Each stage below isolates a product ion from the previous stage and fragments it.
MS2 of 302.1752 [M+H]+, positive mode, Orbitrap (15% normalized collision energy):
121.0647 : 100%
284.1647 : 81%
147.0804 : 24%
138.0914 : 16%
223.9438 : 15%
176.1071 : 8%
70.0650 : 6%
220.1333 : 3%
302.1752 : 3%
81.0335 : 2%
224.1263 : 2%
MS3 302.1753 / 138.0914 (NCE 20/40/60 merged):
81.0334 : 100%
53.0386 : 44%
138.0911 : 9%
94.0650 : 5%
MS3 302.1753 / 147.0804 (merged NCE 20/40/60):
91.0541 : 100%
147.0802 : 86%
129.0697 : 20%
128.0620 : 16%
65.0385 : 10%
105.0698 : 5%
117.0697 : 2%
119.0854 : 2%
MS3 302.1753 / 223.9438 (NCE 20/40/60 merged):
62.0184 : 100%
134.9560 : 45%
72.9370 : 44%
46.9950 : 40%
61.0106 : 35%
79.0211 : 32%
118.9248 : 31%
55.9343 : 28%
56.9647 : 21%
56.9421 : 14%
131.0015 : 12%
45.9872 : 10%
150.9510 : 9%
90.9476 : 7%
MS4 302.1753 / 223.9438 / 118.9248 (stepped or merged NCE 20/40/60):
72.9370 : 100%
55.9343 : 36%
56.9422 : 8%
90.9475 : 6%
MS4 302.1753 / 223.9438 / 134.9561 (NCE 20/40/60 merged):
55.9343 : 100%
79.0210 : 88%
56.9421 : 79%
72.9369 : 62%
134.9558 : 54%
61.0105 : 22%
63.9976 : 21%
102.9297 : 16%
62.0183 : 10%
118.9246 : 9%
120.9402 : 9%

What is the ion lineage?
C18H24NO3+, minus C10H12O2 gives C8H12NO+
C18H24NO3+, minus C8H13NO2 gives C10H11O+
1. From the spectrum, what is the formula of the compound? C18H23NO3
2. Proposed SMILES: N(CC(C)(O)Cc1ccco1)C(=O)CCCc1ccccc1
